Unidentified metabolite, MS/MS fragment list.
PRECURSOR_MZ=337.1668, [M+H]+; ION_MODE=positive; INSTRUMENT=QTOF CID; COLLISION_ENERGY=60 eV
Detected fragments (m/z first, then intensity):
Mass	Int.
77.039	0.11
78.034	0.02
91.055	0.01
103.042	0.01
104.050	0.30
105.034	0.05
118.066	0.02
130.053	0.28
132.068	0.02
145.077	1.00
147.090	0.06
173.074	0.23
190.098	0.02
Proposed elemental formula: C19H20N4O2. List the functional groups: amide; benzene ring; imidazole. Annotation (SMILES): Cc1nc2cc(C(=O)NCCNC(=O)c3ccccc3)ccc2n1C.
